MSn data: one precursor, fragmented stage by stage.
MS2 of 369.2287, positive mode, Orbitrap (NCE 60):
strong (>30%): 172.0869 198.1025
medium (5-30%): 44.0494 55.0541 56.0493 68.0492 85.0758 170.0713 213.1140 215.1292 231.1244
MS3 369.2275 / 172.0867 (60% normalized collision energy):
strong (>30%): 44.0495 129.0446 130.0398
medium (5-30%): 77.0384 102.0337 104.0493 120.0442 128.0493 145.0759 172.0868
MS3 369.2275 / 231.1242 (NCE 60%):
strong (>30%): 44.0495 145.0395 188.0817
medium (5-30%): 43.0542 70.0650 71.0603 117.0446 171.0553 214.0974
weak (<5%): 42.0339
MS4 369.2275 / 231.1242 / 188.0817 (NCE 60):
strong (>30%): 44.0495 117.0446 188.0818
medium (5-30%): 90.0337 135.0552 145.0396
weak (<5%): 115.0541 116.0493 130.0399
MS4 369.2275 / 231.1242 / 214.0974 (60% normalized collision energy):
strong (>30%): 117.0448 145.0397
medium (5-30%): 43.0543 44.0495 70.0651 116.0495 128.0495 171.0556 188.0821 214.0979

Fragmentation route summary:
C21H29N4O2+, minus C11H19NO2 gives C10H10N3+
C21H29N4O2+, minus C9H14O gives C12H15N4O+, minus C2H5N gives C10H10N3O+
C21H29N4O2+, minus C9H14O gives C12H15N4O+, minus H3N gives C12H12N3O+
Which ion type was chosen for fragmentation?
[M+H]+
Q: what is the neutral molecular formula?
C21H28N4O2
Predicted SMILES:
N1(c2nc(C(=O)OCC)nc3ccccc23)CCN(C2CCCCC2)CC1
